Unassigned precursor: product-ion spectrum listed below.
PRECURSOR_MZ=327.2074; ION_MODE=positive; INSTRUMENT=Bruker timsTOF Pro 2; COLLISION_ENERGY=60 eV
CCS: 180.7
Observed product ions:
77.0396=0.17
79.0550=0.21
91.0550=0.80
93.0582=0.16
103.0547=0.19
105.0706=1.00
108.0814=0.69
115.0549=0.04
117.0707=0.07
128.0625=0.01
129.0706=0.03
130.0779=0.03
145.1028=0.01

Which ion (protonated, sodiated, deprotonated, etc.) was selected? [M+H]+. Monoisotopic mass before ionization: 326.1994. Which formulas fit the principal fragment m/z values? 108.0814 C7H10N+; 105.0706 C8H9+; 91.0550 C7H7+. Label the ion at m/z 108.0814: C7H10N+. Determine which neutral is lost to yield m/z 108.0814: C13H17NO2. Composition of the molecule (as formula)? C20H26N2O2. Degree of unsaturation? 9. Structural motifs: amide; alcohol; secondary amine; benzene ring. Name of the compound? 2-[(3-hydroxy-2,2-dimethyl-1-phenylpropyl)amino]-N-(3-methylphenyl)acetamide. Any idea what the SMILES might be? Cc1cccc(NC(=O)CNC(c2ccccc2)C(C)(C)CO)c1.
